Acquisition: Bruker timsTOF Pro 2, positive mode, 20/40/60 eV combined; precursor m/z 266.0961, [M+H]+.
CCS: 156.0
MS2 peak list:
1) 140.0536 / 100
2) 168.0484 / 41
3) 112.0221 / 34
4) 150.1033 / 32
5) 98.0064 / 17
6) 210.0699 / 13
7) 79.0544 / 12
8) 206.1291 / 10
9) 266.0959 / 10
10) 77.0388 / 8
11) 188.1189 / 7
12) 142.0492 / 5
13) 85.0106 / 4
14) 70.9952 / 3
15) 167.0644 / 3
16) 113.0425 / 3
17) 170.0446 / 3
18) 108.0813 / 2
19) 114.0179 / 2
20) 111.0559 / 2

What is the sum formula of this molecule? C12H15N3O2S. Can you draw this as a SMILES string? CCc1nc(Cn2c3c(sc2=O)CCCC3)no1.
